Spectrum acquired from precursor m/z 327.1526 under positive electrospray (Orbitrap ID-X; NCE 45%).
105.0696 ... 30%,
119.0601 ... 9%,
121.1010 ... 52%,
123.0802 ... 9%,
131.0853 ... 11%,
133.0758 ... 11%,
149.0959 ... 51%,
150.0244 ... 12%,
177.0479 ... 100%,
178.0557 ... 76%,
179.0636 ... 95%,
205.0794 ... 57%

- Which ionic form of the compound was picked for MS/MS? [M+H]+
- Candidate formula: C19H22N2OS
- Predicted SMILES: CCn1c(SCCOc2ccc(C)c(C)c2)nc2ccccc21
